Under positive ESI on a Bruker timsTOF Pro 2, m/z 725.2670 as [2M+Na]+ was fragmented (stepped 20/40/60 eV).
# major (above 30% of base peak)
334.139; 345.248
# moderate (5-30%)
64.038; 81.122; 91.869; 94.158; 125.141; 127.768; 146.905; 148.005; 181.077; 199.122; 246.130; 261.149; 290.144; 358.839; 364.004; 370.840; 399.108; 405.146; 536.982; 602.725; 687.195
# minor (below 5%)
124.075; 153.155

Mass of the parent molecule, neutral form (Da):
351.1394
Empirical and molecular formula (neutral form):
C17H19F2N3O3
In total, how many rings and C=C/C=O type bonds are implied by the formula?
9
Which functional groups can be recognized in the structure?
amide; benzene ring; pyrazole; aryl fluoride
Enter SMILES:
CCn1cc(OC2COCC2NC(=O)Cc2cc(F)ccc2F)cn1
